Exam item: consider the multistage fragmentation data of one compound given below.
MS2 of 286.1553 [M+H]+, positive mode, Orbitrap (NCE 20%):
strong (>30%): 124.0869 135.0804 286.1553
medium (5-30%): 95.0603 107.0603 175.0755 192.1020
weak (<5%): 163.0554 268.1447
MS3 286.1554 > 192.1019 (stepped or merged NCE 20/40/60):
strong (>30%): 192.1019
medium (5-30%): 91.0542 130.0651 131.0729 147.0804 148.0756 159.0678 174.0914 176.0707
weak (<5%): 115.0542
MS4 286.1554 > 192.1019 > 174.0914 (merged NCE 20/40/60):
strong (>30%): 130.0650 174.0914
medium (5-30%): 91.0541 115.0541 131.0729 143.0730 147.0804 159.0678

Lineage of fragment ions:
C16H20N3O2+ -(C5H6N2)-> C11H14NO2+ -(H2O)-> C11H12NO+
Molecular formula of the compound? C16H19N3O2
Enter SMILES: O=C(C(C)c1cccc(OC)c1)N1CCc2[nH]ncc2C1
